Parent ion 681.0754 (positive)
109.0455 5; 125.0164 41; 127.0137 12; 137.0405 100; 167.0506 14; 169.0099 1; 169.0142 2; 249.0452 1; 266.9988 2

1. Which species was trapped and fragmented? [2M+H]+
2. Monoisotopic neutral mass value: 340.0336
3. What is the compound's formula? C16H14ClFO3S
4. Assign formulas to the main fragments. 167.0506 C9H8FO2+
5. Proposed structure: O=S(Cc1ccc(Cl)cc1)Cc1cc(F)cc2c1OCOC2
6. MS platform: Bruker timsTOF Pro 2
7. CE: 60 eV
8. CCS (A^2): 242.3
